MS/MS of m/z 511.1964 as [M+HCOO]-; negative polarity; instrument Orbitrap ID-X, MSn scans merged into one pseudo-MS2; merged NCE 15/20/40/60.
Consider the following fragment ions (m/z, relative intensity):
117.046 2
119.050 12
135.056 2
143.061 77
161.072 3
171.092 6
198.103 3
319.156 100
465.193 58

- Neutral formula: C28H26N4O3
- SMILES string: O=C(Nc1cccc(C(=O)N2CCC(c3c[nH]c4ncccc34)CC2)c1)C1Cc2ccccc2O1
